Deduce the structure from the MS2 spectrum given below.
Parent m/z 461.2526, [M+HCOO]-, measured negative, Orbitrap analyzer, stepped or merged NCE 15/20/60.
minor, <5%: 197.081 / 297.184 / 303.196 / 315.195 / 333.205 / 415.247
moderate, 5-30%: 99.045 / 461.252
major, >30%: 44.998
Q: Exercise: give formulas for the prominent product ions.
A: 415.247 C25H35O5-; 333.205 C20H29O4-; 99.045 C5H7O2-; 44.998 CHO2-
Q: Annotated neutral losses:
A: CH2O2 (formic acid from the adduct) to 415.247
Q: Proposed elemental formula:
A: C25H36O5
Q: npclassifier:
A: Terpenoids / Sesquiterpenoids
Q: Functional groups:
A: ester; ketone; alcohol; prenyl
Q: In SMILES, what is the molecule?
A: C1(=O)C=CC(C)(O)C(OC(=O)C=C(C)C)C=CC(C)(CCC=C(C)C)CC=C1CO
Q: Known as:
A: vibsanin B
